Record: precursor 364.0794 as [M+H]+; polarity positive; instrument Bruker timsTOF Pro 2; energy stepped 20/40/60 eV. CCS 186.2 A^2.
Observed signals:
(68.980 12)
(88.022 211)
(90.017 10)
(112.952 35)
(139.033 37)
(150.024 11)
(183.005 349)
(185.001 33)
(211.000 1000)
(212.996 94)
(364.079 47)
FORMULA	C16H17N3O3S2
SMILES	COc1ccc(OC)c(NC(=O)c2cc3sc(N(C)C)nc3s2)c1
